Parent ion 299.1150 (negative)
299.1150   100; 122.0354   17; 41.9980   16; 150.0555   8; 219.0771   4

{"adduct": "[M-H]-", "neutral_mass": "300.1222", "candidate_formulas": "C15H16N4O3 (+0.1 ppm), C14H24Cl2F2 (-0.1 ppm), C13H18F2N4S (+0.8 ppm), C8H22ClN6O2P (-2.5 ppm), C10H16F4N4O2 (+4.5 ppm); 18 CHNOPSFCl formulas within 5 ppm", "formula": "C15H16N4O3", "fragments": "219.0771 C11H11N2O3-, 150.0555 C8H8NO2-, 122.0354 C5H4N3O-, 41.9980 CNO-", "diagnostic_ions": "41.9980 = cyanate", "smiles": "COc1cccc(C(=O)NCCNC(=O)c2cnccn2)c1", "instrument": "Orbitrap ID-X", "collision_energy": "20% (normalized)"}
